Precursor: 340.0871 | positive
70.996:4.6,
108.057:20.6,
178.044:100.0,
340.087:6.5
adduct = [M+H]+
neutral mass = 339.0790
candidate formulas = C13H14FN5O3S (-0.9 ppm), C16H13N5O2S (+2.4 ppm), C11H19FN3O4PS (-5.8 ppm); 92 CHNOPSFCl formulas within 10 ppm
formula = C16H13N5O2S
precursor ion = C16H14N5O2S+
groups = benzene ring; pyrazole; thiazole
smiles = Cn1cc(-c2nc(COc3ccc(-c4nnco4)cc3)cs2)cn1
name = 2-(4-{[2-(1-methyl-1H-pyrazol-4-yl)-1,3-thiazol-4-yl]methoxy}phenyl)-1,3,4-oxadiazole
instrument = Bruker timsTOF Pro 2
collision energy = 20/40/60 eV combined
ccs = 179.2
